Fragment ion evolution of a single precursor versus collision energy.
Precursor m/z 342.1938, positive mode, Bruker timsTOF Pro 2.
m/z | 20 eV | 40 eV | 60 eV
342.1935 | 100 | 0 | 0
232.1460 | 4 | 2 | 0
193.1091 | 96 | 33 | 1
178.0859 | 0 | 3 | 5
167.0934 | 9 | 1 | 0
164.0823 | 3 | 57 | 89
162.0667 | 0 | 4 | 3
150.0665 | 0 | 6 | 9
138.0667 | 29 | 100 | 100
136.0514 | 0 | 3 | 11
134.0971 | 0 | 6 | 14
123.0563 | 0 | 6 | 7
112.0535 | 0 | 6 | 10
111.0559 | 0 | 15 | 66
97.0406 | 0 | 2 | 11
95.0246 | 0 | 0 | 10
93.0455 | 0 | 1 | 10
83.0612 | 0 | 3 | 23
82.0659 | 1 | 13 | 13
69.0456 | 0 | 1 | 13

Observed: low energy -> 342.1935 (C18H24N5O2+) base peak; high energy -> 138.0667 (C6H8N3O+) base peak.
1. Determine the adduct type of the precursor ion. [M+H]+
2. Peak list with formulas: 193.1091 C9H13N4O+; 164.0823 C8H10N3O+; 138.0667 C6H8N3O+; 136.0514 C6H6N3O+; 134.0971 C9H12N+; 111.0559 C5H7N2O+; 97.0406 C4H5N2O+; 95.0246 C4H3N2O+
3. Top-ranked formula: C18H23N5O2
4. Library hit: N-(2,6-dimethylphenyl)-2-[4-(3-oxo-3,4-dihydropyrazin-2-yl)piperazin-1-yl]acetamide
5. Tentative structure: Cc1cccc(C)c1NC(=O)CN1CCN(c2ncc[nH]c2=O)CC1
